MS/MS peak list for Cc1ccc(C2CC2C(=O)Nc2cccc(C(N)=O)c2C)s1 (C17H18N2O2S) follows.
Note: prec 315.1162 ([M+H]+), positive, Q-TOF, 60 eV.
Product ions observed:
BIG PEAKS (30-100%) | 77.038,91.054,97.011,103.054,104.062,122.018,130.065,131.049,132.057,137.042,150.014
MID-SIZE PEAKS (5-30%) | 93.058,93.070,106.065,115.055,117.058,121.011,131.073,135.027,147.026
